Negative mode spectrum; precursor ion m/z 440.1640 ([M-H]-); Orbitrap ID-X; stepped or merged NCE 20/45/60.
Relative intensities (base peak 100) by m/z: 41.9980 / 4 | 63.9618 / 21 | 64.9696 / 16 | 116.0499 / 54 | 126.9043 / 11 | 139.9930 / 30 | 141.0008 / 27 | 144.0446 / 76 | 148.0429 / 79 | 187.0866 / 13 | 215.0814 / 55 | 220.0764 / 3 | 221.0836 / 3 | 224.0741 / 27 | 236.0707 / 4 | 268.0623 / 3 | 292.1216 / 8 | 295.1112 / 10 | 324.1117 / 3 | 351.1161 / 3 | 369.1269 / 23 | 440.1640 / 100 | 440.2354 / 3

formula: C23H27N3O4S
smiles: C1CCCCN1S(=O)(=O)c1ccc(C(=O)N2c3ccccc3CC2C(=O)NCC)cc1
